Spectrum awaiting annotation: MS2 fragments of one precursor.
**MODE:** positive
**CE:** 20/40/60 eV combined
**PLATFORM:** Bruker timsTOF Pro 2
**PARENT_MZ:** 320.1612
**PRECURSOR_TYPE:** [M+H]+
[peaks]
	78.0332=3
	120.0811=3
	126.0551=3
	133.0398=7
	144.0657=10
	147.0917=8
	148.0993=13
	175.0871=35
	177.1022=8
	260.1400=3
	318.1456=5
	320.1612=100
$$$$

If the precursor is [M+H]+, then M = 320.1612 - 1.0073 = 319.1539 Da.
Filtering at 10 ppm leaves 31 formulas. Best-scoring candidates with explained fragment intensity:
C16H21N3O4 +2.2 ppm, 97%
C14H18FN7O -5.5 ppm, 79%
C9H18FN9O3 +7.1 ppm, 89%
C16H22ClN5 -7.7 ppm, 68%
Fragment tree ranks C16H21N3O4 first (+2.2 ppm, RDBE 8).
Formulas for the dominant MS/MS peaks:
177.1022 C10H13N2O+, loss of C6H9NO3
175.0871 C10H11N2O+, loss of C6H11NO3
148.0993 C9H12N2+, loss of C7H10NO4
147.0917 C9H11N2+, loss of C7H11NO4
144.0657 C6H10NO3+, loss of C10H12N2O
133.0398 C7H5N2O+, loss of C9H17NO3
126.0551 C6H8NO2+, loss of C10H14N2O2
Which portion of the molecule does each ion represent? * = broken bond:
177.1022 *C(=O)c1ccc(N2CCCC2)nc1
175.0871 *C(=O)c1ccc(N2CCCC2)nc1
148.0993 *c1ccc(N2CCCC2)nc1
147.0917 *c1ccc(N2CCCC2)nc1
Verdict: methyl (2S,4R)-4-hydroxy-1-[6-(pyrrolidin-1-yl)pyridine-3-carbonyl]pyrrolidine-2-carboxylate, formula C16H21N3O4, SMILES COC(=O)C1CC(O)CN1C(=O)c1ccc(N2CCCC2)nc1.
